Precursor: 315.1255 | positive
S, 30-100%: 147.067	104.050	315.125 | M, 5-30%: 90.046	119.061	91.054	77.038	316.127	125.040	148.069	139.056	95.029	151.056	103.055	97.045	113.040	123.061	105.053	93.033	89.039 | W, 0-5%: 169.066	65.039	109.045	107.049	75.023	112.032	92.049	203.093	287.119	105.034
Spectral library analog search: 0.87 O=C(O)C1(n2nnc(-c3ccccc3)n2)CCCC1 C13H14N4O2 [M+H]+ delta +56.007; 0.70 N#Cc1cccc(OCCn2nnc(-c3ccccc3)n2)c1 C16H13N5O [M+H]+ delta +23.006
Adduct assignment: [M+H]+
Based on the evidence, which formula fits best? C16H15FN4O2
Index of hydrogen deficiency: 11
Deduced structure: c1ccc(-c2nnn(CC(O)COc3ccccc3F)n2)cc1
Putative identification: 1-(2-fluorophenoxy)-3-(5-phenyl-2H-1,2,3,4-tetrazol-2-yl)propan-2-ol
Instrument: Bruker timsTOF Pro 2
CE: 20/40/60 eV combined
CCS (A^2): 169.6
